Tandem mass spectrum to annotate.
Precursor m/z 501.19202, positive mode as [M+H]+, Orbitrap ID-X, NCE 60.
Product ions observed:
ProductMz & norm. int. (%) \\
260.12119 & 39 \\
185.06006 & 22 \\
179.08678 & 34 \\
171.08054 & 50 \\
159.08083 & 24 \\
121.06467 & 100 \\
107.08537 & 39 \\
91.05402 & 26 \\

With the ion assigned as [M+H]+, the free molecule has mass 501.19202 - 1.0073 = 500.1847.
Accurate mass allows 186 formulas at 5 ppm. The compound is C25H31F3O5S (+0.6 ppm, 9 rings plus double bonds).
Fragment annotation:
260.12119 C16H17FO2+, loss of C9H15F2O3S
179.08678 C11H12FO+, loss of C14H20F2O4S
121.06467 C8H9O+, loss of C17H23F3O4S
107.08537 C8H11+, loss of C17H21F3O5S
91.05402 C7H7+, loss of C18H25F3O5S
What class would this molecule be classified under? Steroids and steroid derivatives / Steroid esters
Taken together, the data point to Fluticasone propionate (C25H31F3O5S; CCC(=O)OC1(C(=O)SCF)C(C)CC2C3CC(F)C4=CC(=O)C=CC4(C)C3(F)C(O)CC21C).
